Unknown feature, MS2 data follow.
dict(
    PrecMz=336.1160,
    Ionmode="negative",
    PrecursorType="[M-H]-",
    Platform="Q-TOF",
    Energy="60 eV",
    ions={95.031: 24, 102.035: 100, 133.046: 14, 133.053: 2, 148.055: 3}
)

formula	C19H16FN3O2
smiles	Cc1nnc(-c2cccc(C(=O)NC3CCc4ccc(F)cc43)c2)o1
